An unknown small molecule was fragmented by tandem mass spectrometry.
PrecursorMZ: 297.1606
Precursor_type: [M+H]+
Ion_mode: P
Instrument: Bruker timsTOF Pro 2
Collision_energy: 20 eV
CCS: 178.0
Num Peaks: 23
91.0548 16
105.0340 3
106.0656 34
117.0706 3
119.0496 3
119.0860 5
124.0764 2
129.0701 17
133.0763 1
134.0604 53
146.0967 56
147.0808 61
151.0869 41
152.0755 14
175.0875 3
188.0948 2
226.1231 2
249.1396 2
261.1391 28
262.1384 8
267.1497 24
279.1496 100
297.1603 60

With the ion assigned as [M+H]+, the free molecule has mass 297.1606 - 1.0073 = 296.1533.
Note: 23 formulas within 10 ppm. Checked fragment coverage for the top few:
C9H22FN6O2P +2.5 ppm, 65%
C18H20N2O2 +2.9 ppm, 90%
C13H21ClN6 +5.7 ppm, 63%
C11H17FN8O +8.1 ppm, 84%
The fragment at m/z 249.1396 argues against C11H17FN8O, since only C18H20N2O2 gives a fit, namely C17H17N2+.
Top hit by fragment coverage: C18H20N2O2 [+2.9 ppm, RDBE 10]
Interpreting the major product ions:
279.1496 C18H19N2O+, loss of water (H2O)
261.1391 C18H17N2+, loss of two waters (H4O2)
151.0869 C8H11N2O+, loss of C10H10O
147.0808 C10H11O+, loss of C8H10N2O
146.0967 C10H12N+, loss of C8H9NO2
134.0604 C8H8NO+, loss of C10H13NO
106.0656 C7H8N+, loss of C11H13NO2
Fragment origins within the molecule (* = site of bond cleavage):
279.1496 *CCC(NC(=O)c1cc(C)c(C)cn1)C(*)c1ccccc1
151.0869 *NC(=O)c1cc(C)c(C)cn1
147.0808 *C1CCOC1c1ccccc1
134.0604 *C(=O)c1cc(C)c(C)cn1
In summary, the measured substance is Cc1cnc(C(=O)NC2CCOC2c2ccccc2)cc1C, of composition C18H20N2O2.
